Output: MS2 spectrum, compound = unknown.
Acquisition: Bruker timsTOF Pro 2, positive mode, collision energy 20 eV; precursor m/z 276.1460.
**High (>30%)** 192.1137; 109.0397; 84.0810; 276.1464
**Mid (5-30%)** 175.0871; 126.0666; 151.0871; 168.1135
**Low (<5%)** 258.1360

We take [M+H]+, so the intact neutral weighs 276.1460 - 1.0073 = 275.1387 Da.
Of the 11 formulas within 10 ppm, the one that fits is C13H17N5O2 (+1.8 ppm, RDBE 8).
Peak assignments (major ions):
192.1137 C10H14N3O+, loss of C3H4N2O
175.0871 C10H11N2O+, loss of C3H7N3O
168.1135 C8H14N3O+, loss of C5H4N2O
151.0871 C8H11N2O+, loss of C5H7N3O
126.0666 C5H8N3O+, loss of C8H10N2O
109.0397 C5H5N2O+, loss of C8H13N3O
84.0810 C5H10N+, loss of C8H8N4O2
Confirmed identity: 4-methyl-N-[(1S,2R)-2-(1H-pyrazol-4-yloxy)cyclopentyl]-1H-pyrazole-3-carboxamide, C13H17N5O2, Cc1c[nH]nc1C(=O)NC1CCCC1Oc1cn[nH]c1
